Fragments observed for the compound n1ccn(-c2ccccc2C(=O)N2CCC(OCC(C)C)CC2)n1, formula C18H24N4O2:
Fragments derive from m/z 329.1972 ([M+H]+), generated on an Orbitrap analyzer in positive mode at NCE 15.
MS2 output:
128.0706; 3 [C6H10NO2+] / 144.0444; 5 [C9H6NO+] / 146.0600; 8 [C9H8NO+] / 162.0550; 8 / 172.0507; 21 [C9H6N3O+] / 227.1182; 10 / 301.1917; 100 / 329.1977; 7 [C18H25N4O2+]
